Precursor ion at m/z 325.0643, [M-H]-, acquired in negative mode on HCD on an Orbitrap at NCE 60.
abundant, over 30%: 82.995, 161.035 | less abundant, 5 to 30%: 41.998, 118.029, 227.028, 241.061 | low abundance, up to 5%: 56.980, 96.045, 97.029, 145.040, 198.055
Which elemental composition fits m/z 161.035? C8H5N2O2-
Diagnostic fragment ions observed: 41.998 = cyanate
What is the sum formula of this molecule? C17H14N2O3S
Functional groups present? amide; benzene ring; furan; thiophene
Report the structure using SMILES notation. O=C(Nc1ccccc1C(=O)NCc1ccco1)c1cccs1
